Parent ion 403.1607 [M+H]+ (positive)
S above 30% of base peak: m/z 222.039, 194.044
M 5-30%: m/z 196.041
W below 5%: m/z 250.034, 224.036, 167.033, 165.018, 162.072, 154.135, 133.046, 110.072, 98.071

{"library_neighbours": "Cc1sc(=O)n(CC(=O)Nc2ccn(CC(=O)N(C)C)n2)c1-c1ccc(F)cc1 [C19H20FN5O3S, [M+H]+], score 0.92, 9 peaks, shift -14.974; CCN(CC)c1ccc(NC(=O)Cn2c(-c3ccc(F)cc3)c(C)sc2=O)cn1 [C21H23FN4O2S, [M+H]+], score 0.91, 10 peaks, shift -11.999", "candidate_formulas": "C13H23FN10S2 (+0.4 ppm), C20H23FN4O2S (+2.1 ppm), C12H27N4O9P (+4.6 ppm), C13H24F2N4O8 (-7.0 ppm); 142 CHNOPSFCl formulas within 10 ppm", "formula": "C20H23FN4O2S", "smiles": "C(C(=O)Nc1cc(C)n(C(C)CC)n1)n1c(-c2ccc(F)cc2)c(C)sc1=O", "instrument": "Bruker timsTOF Pro 2", "collision_energy": "40 eV", "ccs": "199.7"}
